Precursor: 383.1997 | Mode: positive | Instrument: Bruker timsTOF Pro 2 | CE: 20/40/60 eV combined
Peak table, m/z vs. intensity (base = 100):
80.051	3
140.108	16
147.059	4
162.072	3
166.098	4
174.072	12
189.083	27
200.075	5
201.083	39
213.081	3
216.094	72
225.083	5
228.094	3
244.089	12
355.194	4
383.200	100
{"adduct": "[M+H]+", "formula": "C20H23FN6O", "smiles": "CC(C)CCn1cc(C(=O)N2CCc3c(ncn3-c3ccc(F)cc3)C2)nn1", "name": "4-[1-(4-fluorophenyl)-1H,4H,5H,6H,7H-imidazo[4,5-c]pyridine-5-carbonyl]-1-(3-methylbutyl)-1H-1,2,3-triazole"}
